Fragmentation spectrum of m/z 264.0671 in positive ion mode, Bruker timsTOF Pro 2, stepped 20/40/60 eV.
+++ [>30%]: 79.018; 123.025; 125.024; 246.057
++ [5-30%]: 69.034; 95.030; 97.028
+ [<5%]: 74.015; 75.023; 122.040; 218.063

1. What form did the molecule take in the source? [M+H]+
2. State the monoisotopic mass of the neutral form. 263.0594
3. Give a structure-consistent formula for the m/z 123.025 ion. C7H4FO+
4. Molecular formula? C13H10FNO4
5. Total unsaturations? 9
6. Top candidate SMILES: OC(=O)c1ccc(CNC(=O)c2ccc(F)cc2)o1
